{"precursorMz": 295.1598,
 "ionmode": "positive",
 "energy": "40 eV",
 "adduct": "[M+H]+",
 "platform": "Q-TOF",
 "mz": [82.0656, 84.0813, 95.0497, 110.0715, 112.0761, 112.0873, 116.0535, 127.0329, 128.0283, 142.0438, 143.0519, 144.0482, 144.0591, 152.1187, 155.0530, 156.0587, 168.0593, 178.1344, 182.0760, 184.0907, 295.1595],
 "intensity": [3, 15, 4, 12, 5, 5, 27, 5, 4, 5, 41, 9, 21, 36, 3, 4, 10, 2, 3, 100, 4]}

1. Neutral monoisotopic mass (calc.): 294.1514
2. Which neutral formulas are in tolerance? C11H20F6N2 (-1.9 ppm), C19H19FN2 (-2.4 ppm), C14H22N4OS (+3.7 ppm), C6H18F4N8O (-4.9 ppm), C18H24ClF (-8.6 ppm); 21 CHNOPSFCl formulas within 10 ppm
3. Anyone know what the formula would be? C14H22N4OS
4. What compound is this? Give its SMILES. CC(C)c1nnc(SC2CCCCNC2=O)n1C1CC1
